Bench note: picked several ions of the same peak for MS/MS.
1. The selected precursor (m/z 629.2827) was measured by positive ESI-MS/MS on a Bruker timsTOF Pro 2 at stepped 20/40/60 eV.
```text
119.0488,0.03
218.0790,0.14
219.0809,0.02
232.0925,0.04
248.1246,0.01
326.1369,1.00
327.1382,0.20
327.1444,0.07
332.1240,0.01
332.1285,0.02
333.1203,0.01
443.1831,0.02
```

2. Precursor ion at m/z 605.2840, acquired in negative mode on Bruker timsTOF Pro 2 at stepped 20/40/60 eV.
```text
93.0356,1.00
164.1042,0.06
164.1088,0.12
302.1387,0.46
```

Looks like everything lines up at 303.1467 from 629.2827 as [2M+Na]+; 303.1456 from 605.2840 as [2M-H]- neutral.
1. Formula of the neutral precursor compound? C17H21NO4
2. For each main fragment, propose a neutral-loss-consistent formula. from the [2M-H]- precursor, 302.1387 C17H20NO4-; 164.1088 C10H14NO-; 93.0356 C6H5O-
3. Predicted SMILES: CC(COc1ccccc1)(NC(=O)C1CC1C1CC1)C(=O)O
4. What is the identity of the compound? 2-({[1,1'-bi(cyclopropane)]-2-yl}formamido)-2-methyl-3-phenoxypropanoic acid
